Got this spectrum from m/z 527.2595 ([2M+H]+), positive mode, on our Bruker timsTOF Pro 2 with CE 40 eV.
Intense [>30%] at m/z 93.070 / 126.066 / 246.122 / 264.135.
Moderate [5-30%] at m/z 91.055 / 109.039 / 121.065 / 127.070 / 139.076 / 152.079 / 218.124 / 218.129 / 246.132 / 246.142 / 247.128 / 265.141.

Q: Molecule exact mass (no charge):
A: 263.1270
Q: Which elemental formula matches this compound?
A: C13H17N3O3
Q: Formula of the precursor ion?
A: C26H35N6O6+
Q: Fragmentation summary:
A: 264.135 C13H18N3O3+, 126.066 C5H8N3O+, 93.070 C7H9+
Q: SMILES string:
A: Cc1c[nH]nc1C(=O)NC1CC2CC(C(=O)O)CC21
Q: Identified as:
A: rac-(1R,5R,6S)-6-(4-methyl-1H-pyrazole-3-amido)bicyclo[3.2.0]heptane-3-carboxylic acid
